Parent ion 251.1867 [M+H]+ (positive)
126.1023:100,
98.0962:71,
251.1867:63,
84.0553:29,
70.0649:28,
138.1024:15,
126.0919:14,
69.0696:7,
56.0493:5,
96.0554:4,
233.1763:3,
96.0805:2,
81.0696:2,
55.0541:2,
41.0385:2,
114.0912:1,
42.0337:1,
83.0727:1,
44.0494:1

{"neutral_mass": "250.1794", "formula": "C13H22N4O", "name": "3-methyl-N-[3-(propan-2-yl)-1H-pyrazol-5-yl]piperidine-3-carboxamide", "smiles": "CC(C)c1cc(NC(=O)C2(C)CCCNC2)n[nH]1", "instrument": "Orbitrap ID-X", "collision_energy": "NCE 20/30/60 merged"}
